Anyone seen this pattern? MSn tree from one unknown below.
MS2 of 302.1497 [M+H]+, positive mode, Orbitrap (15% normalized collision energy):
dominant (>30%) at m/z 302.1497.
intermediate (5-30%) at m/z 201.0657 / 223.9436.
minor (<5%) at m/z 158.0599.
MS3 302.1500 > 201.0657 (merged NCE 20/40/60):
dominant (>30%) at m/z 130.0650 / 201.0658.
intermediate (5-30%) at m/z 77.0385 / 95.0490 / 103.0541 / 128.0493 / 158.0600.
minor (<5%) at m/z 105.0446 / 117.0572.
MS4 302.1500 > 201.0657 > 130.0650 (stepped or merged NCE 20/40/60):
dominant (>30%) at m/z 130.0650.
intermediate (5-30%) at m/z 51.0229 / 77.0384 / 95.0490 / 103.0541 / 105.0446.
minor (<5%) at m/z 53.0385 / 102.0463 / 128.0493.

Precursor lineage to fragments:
C16H20N3O3+ -(C5H11NO)-> C11H9N2O2+ -(C2HNO2)-> C9H8N+
{"formula": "C16H19N3O3", "smiles": "O=C(NCc1cccnc1-c1ccco1)NC1CCOCC1"}
